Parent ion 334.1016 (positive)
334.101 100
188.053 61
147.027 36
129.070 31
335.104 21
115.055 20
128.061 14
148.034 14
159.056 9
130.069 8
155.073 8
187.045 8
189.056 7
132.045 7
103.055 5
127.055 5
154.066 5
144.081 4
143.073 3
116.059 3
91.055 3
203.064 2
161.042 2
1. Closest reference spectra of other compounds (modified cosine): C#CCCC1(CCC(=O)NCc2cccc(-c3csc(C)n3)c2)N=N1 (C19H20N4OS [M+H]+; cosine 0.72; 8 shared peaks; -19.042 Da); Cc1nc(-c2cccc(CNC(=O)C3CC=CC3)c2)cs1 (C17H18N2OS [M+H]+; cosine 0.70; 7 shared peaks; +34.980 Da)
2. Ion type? [M+H]+
3. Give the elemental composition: C19H15N3OS
4. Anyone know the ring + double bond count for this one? 14
5. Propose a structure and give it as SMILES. O=c1c2ccccc2cnn1Cc1nc(Cc2ccccc2)cs1
6. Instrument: Bruker timsTOF Pro 2
7. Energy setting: stepped 20/40/60 eV
8. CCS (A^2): 172.8
